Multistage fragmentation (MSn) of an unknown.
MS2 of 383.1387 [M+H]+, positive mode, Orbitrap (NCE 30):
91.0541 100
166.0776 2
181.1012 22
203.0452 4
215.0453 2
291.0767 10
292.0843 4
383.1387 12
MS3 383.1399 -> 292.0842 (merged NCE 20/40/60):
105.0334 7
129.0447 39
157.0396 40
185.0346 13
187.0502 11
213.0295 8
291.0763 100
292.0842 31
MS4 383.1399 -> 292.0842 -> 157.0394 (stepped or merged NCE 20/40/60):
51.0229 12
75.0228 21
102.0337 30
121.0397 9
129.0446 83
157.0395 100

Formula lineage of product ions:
C24H19N2O3+ -(C7H7)-> C17H12N2O3+ -(C8H7O2)-> C9H5N2O+
Deduce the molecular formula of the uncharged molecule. C24H18N2O3
Which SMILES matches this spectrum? N#Cc1c[nH]c2cc(OCc3ccccc3)c(OCc3ccccc3)cc2c1=O
